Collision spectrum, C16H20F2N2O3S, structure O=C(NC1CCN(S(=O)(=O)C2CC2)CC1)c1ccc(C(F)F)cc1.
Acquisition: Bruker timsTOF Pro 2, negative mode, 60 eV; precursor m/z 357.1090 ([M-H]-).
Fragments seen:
mass/charge | I(rel)
107.031 | 999
127.037 | 675
120.012 | 220
105.002 | 148
79.982 | 132
87.024 | 125
63.963 | 89
169.049 | 73
125.072 | 39
196.057 | 23
169.044 | 21
